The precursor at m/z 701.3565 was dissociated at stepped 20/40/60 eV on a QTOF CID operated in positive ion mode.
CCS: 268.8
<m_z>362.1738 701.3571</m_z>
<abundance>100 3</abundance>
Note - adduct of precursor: [2M+Na]+
Based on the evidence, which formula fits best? C21H25NO3
What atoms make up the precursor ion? C42H50N2NaO6+
What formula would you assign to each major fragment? 362.1738 C21H25NNaO3+
